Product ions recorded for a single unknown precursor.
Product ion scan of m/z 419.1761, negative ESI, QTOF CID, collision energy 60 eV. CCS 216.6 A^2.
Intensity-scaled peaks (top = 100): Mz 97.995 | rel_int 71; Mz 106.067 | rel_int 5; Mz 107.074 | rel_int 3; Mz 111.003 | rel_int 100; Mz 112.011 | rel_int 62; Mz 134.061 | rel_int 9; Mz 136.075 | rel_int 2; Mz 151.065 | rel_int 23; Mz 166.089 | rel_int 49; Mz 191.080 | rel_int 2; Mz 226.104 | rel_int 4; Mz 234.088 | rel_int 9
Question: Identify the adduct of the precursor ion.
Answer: [M-H]-
Question: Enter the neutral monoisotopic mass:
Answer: 420.1831
Question: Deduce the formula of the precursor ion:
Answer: C20H27N4O4S-
Question: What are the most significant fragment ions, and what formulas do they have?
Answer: 112.011 C4H4N2S-, 111.003 C4H3N2S-, 97.995 C3H2N2S-
Question: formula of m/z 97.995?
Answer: C3H2N2S-
Question: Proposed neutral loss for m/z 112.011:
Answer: C16H23N2O4
Question: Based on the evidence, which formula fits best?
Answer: C20H28N4O4S
Question: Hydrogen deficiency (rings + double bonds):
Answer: 9
Question: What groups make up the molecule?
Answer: ester; amide; methoxy; tertiary amine; morpholine; thiazole
Question: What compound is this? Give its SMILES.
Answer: CCc1[nH]c(C(=O)Nc2nc(CN3CC(C)OC(C)C3)cs2)c(C)c1C(=O)OC
